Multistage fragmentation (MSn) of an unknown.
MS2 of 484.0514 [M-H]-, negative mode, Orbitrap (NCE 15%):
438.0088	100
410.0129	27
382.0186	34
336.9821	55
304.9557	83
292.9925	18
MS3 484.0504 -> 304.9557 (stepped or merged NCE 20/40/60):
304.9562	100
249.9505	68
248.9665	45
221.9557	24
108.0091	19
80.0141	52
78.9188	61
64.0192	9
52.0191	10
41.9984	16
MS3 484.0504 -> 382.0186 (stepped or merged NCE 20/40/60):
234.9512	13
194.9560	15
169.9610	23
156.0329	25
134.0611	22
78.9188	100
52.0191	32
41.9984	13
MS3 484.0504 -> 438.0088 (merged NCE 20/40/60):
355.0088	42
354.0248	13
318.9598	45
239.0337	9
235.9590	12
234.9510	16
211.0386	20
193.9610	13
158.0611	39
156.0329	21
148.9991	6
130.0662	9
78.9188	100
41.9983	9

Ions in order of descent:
C22H19BrN3O5- -(C10H13NO2)-> C12H6BrN2O3-
C22H19BrN3O5- -(C4H6O3)-> C18H13BrN3O2-
C22H19BrN3O5- -(C2H6O)-> C20H13BrN3O4-
What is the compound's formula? C22H20BrN3O5. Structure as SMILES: CCOC(=O)c1nn(-c2cccc(Br)c2)c(=O)cc1OCC(=O)NCc1ccccc1.
